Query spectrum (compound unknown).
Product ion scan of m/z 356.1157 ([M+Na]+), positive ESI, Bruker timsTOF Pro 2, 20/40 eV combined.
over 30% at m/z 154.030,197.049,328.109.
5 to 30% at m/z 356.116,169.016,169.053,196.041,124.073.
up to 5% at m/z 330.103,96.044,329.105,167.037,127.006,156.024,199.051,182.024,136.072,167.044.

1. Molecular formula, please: C15H19N5O2S
2. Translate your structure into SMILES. Cc1ccccc1-n1nnnc1SCC(=O)NCC1CCCO1
